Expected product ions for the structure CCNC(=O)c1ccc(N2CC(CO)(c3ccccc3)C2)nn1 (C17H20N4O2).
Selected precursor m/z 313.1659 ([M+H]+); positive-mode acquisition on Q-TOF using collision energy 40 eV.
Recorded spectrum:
strong (>30%): 91.054 179.093
medium (5-30%): 72.044 79.029 108.056 115.054 117.070 128.062 129.070 167.093 313.165
weak (<5%): 136.051
CCS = 180.4
